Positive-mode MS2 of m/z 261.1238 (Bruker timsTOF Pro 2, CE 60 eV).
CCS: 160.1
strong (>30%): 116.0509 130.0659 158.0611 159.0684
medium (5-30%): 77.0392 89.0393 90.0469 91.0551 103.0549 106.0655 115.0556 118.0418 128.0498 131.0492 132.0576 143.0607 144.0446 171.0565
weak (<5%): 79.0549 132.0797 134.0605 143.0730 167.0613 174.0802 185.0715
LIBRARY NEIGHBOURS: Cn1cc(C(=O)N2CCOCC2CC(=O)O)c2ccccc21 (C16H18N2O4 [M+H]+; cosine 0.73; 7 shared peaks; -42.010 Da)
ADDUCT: [M+H]+
FORMULA: C14H16N2O3
FRAGMENTS: 159.0684 C10H9NO+, 130.0659 C9H8N+, 116.0509 C8H6N+
DIAGNOSTIC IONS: 77.0392 = phenyl
SMILES: COC(C)C(=O)Nc1cccc2c(=O)n(C)ccc12
